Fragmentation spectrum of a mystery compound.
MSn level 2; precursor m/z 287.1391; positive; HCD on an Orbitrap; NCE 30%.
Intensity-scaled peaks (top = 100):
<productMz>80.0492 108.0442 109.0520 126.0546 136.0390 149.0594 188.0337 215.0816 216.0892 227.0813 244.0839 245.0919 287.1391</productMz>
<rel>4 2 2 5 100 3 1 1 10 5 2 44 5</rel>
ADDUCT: [M+H]+
NEUTRAL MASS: 286.1317
PRECURSOR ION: C16H19N2O3+
FRAGMENTS: 245.0919 C13H13N2O3+, 227.0813 C13H11N2O2+, 216.0892 C12H12N2O2+, 149.0594 C9H9O2+, 136.0390 C7H6NO2+, 80.0492 C5H6N+
NEUTRAL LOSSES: C3H6 (propene) to 245.0919
FORMULA: C16H18N2O3
RDBE: 9
GROUPS: amide, benzene ring, pyridine
SMILES: CC(C)Oc1ccccc1NC(=O)c1ccn(C)c(=O)c1
